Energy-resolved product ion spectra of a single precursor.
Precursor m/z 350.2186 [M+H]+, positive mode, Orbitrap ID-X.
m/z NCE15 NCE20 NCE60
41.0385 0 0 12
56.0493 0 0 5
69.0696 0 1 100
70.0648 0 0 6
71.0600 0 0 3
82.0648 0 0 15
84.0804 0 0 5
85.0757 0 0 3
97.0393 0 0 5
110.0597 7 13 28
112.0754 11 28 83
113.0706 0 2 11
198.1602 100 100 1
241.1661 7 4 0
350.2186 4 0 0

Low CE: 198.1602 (C10H20N3O+) most intense. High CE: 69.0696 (C5H9+) most intense.
{"fragments": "198.1602 C10H20N3O+; 113.0706 C5H9N2O+; 112.0754 C6H10NO+; 110.0597 C6H8NO+; 82.0648 C5H8N+; 69.0696 C5H9+; 41.0385 C3H5+", "formula": "C17H27N5O3", "smiles": "CCc1ncc(CNC(=O)N2CCN(C(=O)N3CCCCC3)CC2)o1"}
